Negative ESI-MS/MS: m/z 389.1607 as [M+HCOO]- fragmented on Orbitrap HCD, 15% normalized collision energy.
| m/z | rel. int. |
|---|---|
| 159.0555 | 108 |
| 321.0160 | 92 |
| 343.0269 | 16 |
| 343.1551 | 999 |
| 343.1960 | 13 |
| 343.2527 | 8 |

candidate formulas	C20H24O5 (+0.4 ppm), C11H26F2N6S2 (-1.0 ppm), C21H20N4O (-3.5 ppm), C21H25FOS (+4.3 ppm), C13H21FN6O4 (+4.8 ppm); 26 CHNOPSFCl formulas within 5 ppm
formula	C21H20N4O
smiles	Cn1nccc1-c1ccc(CCNC(=O)c2cc3ccccc3[nH]2)cc1
name	N-{2-[4-(1-methyl-1H-pyrazol-5-yl)phenyl]ethyl}-1H-indole-2-carboxamide
